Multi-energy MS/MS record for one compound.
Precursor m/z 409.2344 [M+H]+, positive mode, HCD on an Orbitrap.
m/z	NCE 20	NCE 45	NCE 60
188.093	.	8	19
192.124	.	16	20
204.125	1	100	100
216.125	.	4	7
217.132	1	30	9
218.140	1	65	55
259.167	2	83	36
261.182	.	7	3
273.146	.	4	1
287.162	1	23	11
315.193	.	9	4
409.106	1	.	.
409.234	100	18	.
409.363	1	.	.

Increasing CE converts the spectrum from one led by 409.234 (C22H29N6O2+) to one led by 204.125 (C10H14N5+).
Product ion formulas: 287.162 C14H19N6O+; 259.167 C13H19N6+; 218.140 C11H16N5+; 204.125 C10H14N5+; 192.124 C9H14N5+; 188.093 C9H10N5+
Determine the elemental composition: C22H28N6O2
Tentative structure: n1nc2nc(N3CCN(C(=O)C(C)Oc4ccccc4)CC3)cc(CCC)n2c1C
Name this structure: 1-(4-{3-METHYL-5-PROPYL-[1,2,4]TRIAZOLO[4,3-A]PYRIMIDIN-7-YL}PIPERAZIN-1-YL)-2-PHENOXYPROPAN-1-ONE
